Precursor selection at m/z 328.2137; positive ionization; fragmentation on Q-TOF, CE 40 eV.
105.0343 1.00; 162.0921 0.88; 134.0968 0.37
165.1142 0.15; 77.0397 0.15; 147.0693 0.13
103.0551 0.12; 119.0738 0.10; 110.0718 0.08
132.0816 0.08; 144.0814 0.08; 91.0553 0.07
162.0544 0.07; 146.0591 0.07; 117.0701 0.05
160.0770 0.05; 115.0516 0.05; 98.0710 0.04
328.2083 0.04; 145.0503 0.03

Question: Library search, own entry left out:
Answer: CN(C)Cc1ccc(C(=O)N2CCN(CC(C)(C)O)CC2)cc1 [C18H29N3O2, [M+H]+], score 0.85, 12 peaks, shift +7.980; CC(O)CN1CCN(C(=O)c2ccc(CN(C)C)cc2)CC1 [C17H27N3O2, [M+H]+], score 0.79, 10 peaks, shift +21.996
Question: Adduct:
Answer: [M+H]+
Question: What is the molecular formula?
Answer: C18H25N5O
Question: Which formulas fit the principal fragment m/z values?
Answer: 162.0921 C10H12NO+, 134.0968 C9H12N+, 105.0343 C7H5O+
Question: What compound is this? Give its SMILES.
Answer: CN(C)Cc1ccc(C(=O)N2CCN(c3nccn3C)CC2)cc1
